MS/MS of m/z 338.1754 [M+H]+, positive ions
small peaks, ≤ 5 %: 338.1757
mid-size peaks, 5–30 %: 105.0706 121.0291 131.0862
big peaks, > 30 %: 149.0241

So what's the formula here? C21H23NO3
Fragment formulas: 149.0241 C8H5O3+, 121.0291 C7H5O2+, 105.0706 C8H9+
State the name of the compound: 1-(1,3-dioxaindane-5-carbonyl)-3-[(4-methylphenyl)methyl]piperidine
Which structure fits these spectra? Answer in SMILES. Cc1ccc(CC2CCCN(C(=O)c3ccc4c(c3)OCO4)C2)cc1
MS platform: Bruker timsTOF Pro 2
Energy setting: 40 eV
Collision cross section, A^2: 174.6
